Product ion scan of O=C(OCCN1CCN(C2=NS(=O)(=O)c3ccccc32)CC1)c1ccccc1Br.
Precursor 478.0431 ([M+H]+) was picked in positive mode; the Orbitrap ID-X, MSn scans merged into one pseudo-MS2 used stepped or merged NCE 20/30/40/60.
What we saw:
> 30 %: 182.944 235.053 278.096 | 5–30 %: 75.023 76.031 94.041 128.049 172.960 182.955 209.038 226.970 478.043
